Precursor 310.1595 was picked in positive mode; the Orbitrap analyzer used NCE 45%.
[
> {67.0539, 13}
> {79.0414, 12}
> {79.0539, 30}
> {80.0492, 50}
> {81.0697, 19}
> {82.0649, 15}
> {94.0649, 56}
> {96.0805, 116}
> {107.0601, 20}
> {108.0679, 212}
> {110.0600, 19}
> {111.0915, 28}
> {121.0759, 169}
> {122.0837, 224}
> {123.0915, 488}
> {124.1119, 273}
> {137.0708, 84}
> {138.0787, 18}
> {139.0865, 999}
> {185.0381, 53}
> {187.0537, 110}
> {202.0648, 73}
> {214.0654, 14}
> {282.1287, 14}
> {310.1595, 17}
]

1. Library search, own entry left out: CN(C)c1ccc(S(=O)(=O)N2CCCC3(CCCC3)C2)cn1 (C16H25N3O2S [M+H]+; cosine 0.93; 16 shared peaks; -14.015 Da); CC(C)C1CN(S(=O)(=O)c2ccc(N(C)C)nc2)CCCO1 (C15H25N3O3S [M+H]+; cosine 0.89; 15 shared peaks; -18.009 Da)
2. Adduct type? [M+H]+
3. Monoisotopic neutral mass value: 309.1511
4. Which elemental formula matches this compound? C15H23N3O2S
5. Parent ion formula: C15H24N3O2S+
6. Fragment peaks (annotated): 124.1119 C8H14N+, 123.0915 C7H11N2+, 122.0837 C7H10N2+
7. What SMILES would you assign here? CN(C)c1ccc(S(=O)(=O)N2CCCC2C2CCC2)cn1
